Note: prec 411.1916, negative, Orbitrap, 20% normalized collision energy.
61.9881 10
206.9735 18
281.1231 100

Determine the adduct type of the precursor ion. [M+Cl]-. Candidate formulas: C18H28N6O3 (-0.2 ppm), C10H30ClFN10O2 (-1.0 ppm), C14H32F3N4O2P (+1.9 ppm), C13H28F4N6O2 (+3.2 ppm), C16H33N4O4P (-4.6 ppm); 20 CHNOPSFCl formulas within 5 ppm. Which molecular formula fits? C18H28N6O3. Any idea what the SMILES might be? Cc1nn(CCO)c(C)c1CNC1CCN(c2cc(=O)n(C)c(=O)n2C)C1.
